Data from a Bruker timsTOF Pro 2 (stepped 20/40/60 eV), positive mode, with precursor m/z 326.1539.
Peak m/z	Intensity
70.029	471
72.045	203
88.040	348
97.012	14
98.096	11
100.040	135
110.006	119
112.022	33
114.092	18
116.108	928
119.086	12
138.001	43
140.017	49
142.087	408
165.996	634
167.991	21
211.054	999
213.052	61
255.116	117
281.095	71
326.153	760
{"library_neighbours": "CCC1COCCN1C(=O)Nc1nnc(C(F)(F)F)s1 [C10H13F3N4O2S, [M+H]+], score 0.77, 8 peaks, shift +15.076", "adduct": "[M+H]+", "candidate_formulas": "C15H23N3O3S (+1.9 ppm), C10H24ClN7OS (+4.5 ppm), C10H21F2N7OS (-9.3 ppm); 37 CHNOPSFCl formulas within 10 ppm", "formula": "C15H23N3O3S", "fragments": "211.054 C9H11N2O2S+, 165.996 C7H4NO2S+, 116.108 C6H14NO+", "groups": "amide; urea; morpholine; thiophene", "smiles": "CCNC(=O)c1cc(NC(=O)N2CCOCC2CC)c(C)s1"}
